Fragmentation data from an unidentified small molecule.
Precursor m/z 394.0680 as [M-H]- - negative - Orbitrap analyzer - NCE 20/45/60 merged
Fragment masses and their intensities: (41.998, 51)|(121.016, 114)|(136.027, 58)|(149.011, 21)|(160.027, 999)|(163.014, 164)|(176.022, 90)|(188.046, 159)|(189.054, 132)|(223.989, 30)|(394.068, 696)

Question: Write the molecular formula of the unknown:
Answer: C17H15F2N3O4S
Question: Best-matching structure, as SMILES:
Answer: c1c(S(=O)(=O)N(C)C(C)c2cc(F)ccc2F)ccc2[nH]c(=O)[nH]c(=O)c12
